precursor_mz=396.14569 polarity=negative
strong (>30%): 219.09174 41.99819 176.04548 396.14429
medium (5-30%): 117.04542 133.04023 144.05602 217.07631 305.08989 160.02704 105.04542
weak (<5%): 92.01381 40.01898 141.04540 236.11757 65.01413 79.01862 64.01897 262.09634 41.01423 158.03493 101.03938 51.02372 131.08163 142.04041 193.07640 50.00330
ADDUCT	[M-H]-
NEUTRAL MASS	397.1539
FORMULA	C23H19N5O2
FRAGMENTS	219.09174 C15H11N2-; 176.04548 C8H6N3O2-; 133.04023 C7H5N2O-; 117.04542 C7H5N2-; 41.99819 CNO-
DIAGNOSTIC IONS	41.99819 = cyanate
SMILES	O=C(NC(Cc1ccccc1)c1nc2ccccc2[nH]1)c1cc(-c2ccco2)[nH]n1
INSTRUMENT	Orbitrap ID-X, MSn scans merged into one pseudo-MS2
COLLISION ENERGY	NCE 20/30/40/60 merged
